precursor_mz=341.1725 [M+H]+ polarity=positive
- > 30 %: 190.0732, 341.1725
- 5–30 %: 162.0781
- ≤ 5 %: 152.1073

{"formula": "C17H20N6O2", "smiles": "COc1ccccc1CCNC(=O)CN(C)c1ncnc2nc[nH]c12", "instrument": "Bruker timsTOF Pro 2", "collision_energy": "20 eV", "ccs": "178.6"}
